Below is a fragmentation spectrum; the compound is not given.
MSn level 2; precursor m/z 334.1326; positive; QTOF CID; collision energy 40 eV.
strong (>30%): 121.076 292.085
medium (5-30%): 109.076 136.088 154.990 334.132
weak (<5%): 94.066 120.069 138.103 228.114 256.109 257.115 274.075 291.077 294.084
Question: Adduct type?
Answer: [M+H]+
Question: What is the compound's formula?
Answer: C17H20ClN3O2
Question: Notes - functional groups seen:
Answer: amide, benzene ring, imidazole, aryl chloride
Question: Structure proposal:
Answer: CC(C)Oc1cccc(C(=O)NCc2cnc3n2CCC3)c1Cl
